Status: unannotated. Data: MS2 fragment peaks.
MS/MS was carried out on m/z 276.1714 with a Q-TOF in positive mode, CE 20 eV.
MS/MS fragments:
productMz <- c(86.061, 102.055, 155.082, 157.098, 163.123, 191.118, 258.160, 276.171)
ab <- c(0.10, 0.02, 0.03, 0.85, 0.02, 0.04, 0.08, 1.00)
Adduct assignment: [M+H]+
So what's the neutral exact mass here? 275.1634
Determine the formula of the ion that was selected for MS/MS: C15H22N3O2+
Assign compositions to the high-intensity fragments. 258.160 C15H20N3O+; 191.118 C11H15N2O+; 157.098 C7H13N2O2+; 155.082 C7H11N2O2+; 86.061 C4H8NO+
m/z 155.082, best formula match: C7H11N2O2+
Losses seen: H2O (water) to 258.160
So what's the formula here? C15H21N3O2
Degrees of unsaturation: 7
Which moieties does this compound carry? amide, secondary amine, benzene ring, piperazine, morpholine
Which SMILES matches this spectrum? O=C(C1CNCCO1)N1CCNCC1c1ccccc1
Which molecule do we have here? 2-(2-phenylpiperazine-1-carbonyl)morpholine
